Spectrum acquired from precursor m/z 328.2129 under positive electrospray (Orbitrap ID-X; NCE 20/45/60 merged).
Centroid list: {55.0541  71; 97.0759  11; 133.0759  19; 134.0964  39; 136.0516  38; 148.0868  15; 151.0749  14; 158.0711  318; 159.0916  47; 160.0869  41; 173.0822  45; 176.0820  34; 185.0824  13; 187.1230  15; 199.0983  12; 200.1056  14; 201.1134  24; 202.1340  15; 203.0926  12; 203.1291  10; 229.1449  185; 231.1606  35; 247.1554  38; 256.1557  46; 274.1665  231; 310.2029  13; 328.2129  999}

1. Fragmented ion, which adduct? [M+H]+
2. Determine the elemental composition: C18H25N5O
3. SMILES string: O=C(NCC1CC1)c1nc(N(CC)CC)c2c(C)cc(C)nc2n1
4. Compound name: N-(CYCLOPROPYLMETHYL)-4-(DIETHYLAMINO)-5,7-DIMETHYLPYRIDO[2,3-D]PYRIMIDINE-2-CARBOXAMIDE
